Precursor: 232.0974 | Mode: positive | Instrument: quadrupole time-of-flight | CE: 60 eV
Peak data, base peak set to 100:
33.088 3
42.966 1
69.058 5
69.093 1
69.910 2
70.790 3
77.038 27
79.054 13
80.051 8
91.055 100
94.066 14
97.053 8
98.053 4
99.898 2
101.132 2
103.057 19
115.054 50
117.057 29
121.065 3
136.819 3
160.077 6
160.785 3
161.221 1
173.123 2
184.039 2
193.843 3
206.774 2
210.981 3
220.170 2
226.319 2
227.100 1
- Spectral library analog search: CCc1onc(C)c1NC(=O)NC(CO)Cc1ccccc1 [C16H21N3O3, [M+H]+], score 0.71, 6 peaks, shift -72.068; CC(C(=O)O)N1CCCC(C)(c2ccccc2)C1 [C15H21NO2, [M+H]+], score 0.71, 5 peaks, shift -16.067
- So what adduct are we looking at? [M+H-H2O]+
- Which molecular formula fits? C13H15NO4
- Formula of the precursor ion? C13H14NO3+
- Do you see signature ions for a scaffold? 77.038 = phenyl
- Structure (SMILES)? Cc1ccccc1OCC(=O)NC1(C(=O)O)CC1
- Compound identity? 1-[2-(2-methylphenoxy)acetamido]cyclopropane-1-carboxylic acid
